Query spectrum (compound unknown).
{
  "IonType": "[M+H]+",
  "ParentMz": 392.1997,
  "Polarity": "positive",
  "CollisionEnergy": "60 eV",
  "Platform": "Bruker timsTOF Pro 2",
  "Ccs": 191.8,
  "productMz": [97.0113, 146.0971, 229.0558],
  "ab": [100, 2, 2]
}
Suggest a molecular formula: C20H29N3O3S. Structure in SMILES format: CNC(=O)c1ccc(C2CCCCN2CC(O)COCc2cccs2)n1C. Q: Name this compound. 5-(1-{2-hydroxy-3-[(thiophen-2-yl)methoxy]propyl}piperidin-2-yl)-N,1-dimethyl-1H-pyrrole-2-carboxamide.
